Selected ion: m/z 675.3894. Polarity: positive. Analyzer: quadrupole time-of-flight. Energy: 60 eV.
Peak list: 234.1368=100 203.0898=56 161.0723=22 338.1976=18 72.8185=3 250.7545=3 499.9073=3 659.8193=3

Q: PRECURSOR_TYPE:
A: [2M+H]+
Q: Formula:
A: C19H23N5O
Q: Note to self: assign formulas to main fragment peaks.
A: 338.1976 C19H24N5O+, 234.1368 C11H16N5O+, 161.0723 C9H9N2O+
Q: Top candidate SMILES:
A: n1(C)cc(-c2nn(CC)cc2C(=O)N(C)C(C)c2ccccc2)cn1
